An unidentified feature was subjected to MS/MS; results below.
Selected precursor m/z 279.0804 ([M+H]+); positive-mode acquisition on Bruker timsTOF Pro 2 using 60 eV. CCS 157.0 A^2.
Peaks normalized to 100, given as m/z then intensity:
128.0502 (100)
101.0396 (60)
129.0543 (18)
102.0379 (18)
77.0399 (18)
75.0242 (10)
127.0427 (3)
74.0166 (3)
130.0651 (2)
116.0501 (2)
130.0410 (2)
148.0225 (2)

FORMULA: C13H14N2O3S
NAME: (3R)-1-(quinoline-8-sulfonyl)pyrrolidin-3-ol
SMILES: n1cccc2cccc(S(=O)(=O)N3CCC(O)C3)c12
